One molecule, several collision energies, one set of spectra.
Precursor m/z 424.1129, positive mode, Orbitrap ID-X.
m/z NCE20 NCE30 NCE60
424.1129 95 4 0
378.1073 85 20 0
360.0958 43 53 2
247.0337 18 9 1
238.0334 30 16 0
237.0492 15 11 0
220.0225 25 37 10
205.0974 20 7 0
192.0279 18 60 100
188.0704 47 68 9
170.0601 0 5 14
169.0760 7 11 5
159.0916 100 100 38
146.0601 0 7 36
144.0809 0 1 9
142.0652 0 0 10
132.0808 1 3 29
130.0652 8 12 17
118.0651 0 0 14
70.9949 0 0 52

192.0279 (C10H7FNS+) becomes the base peak at high energy, while 159.0916 (C10H11N2+) holds that role at low energy.
1. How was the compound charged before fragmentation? [M+H]+
2. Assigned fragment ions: 378.1073 C21H17FN3OS+; 360.0958 C21H15FN3S+; 247.0337 C12H8FN2OS+; 237.0492 C11H10FN2OS+; 220.0225 C11H7FNOS+; 205.0974 C11H13N2O2+; 192.0279 C10H7FNS+; 188.0704 C11H10NO2+
3. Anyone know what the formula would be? C22H18FN3O3S
4. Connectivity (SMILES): O=C(Cc1csc(-c2ccc(F)cc2)n1)NC(Cc1c[nH]c2ccccc12)C(=O)O
